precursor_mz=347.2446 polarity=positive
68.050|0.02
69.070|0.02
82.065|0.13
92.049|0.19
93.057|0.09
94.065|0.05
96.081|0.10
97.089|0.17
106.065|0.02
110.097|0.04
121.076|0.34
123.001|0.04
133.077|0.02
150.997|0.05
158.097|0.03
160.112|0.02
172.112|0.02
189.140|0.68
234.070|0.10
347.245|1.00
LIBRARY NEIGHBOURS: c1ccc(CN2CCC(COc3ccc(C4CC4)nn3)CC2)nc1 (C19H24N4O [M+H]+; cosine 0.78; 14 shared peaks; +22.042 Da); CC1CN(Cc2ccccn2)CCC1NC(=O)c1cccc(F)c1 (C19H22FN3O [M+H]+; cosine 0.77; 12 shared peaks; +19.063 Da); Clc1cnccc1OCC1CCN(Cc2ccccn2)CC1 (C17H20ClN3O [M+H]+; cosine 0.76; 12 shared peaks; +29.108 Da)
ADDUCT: [M+H]+
FORMULA: C19H30N4O2
PRECURSOR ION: C19H31N4O2+
RDBE: 7
GROUPS: methoxy; secondary amine; tertiary amine; carbamate; pyridine; piperidine
SMILES: COC(=O)N1CCC(NC2CCN(Cc3ccccn3)CC2C)CC1
INSTRUMENT: Bruker timsTOF Pro 2
COLLISION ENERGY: stepped 20/40/60 eV
CCS: 193.0
